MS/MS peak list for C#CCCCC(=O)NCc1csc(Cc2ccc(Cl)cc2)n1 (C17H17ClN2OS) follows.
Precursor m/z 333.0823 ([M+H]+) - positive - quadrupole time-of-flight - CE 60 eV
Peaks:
70.9950 <7> | 83.9900 <2> C3H2NS+ | 86.0056 <4> C3H4NS+ | 89.0386 <5> C7H5+ | 98.9997 <2> | 112.0219 <16> C5H6NS+ | 113.0296 <24> C5H7NS+ | 125.0156 <100> C7H6Cl+ | 126.0372 <3> | 128.0533 <9> | 140.0170 <2> C6H6NOS+ | 237.0312 <13> | 253.0617 <2>
CCS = 175.1
